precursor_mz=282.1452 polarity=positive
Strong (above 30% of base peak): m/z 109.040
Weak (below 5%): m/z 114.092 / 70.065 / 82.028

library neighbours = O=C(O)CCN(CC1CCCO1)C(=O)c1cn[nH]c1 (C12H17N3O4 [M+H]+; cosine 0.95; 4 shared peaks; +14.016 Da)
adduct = [M+H]+
neutral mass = 281.1376
candidate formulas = C13H19N3O4 (+1.3 ppm), C14H15N7 (-3.5 ppm), C12H24ClNO4 (-5.2 ppm), C12H22F2NO2P (+8.2 ppm); 16 CHNOPSFCl formulas within 10 ppm
formula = C13H19N3O4
fragments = 114.092 C6H12NO+, 109.040 C5H5N2O+
groups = carboxylic acid; amide; pyrazole
smiles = Cn1cc(C(=O)N(CCC(=O)O)CC2CCCO2)cn1
instrument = Bruker timsTOF Pro 2
collision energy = 40 eV
ccs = 162.8
